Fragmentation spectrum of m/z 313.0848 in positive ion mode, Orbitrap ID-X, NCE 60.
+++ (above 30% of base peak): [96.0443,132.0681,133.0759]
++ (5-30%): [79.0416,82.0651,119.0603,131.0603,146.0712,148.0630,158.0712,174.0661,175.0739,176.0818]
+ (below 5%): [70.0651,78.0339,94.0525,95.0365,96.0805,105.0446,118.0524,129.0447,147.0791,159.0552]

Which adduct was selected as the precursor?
[M+H]+
Formula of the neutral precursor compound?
C16H13ClN4O
Which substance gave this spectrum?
N'-(2-chlorobenzylidene)-2-methylimidazo[1,2-a]pyridine-3-carbohydrazide
SMILES:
Cc1nc2ccccn2c1C(=O)NN=Cc1ccccc1Cl
